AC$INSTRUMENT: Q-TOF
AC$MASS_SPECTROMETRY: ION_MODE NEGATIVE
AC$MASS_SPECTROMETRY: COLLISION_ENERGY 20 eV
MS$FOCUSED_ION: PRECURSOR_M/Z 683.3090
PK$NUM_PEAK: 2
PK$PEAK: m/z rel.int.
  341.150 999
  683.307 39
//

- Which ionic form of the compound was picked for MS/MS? [2M-H]-
- what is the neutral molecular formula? C19H22N2O4
- Which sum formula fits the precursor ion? C38H43N4O8-
